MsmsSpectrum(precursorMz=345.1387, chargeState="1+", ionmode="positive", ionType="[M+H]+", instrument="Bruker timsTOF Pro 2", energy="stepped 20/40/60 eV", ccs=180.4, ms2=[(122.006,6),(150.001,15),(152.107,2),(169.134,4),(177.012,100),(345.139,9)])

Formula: C17H20N4O2S
Smiles: O=C(NC1CCN(C(=O)C2CC2)CC1)c1c[nH]nc1-c1ccsc1
